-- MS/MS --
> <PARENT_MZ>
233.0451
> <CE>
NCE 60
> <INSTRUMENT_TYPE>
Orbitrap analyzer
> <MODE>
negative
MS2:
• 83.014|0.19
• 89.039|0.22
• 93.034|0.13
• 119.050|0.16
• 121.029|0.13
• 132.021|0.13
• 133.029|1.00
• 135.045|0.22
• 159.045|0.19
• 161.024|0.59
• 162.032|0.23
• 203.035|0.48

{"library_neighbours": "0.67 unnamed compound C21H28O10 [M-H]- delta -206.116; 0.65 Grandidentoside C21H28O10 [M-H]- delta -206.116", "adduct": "[M-H]-", "formula": "C12H10O5", "fragments": "203.035 C11H7O4-; 161.024 C9H5O3-; 133.029 C8H5O2-", "groups": "ketone, phenol, alcohol, benzene ring", "smiles": "CC(=O)c1cc2c(CO)cc(O)cc2oc1=O", "name": "Armillarisin A"}
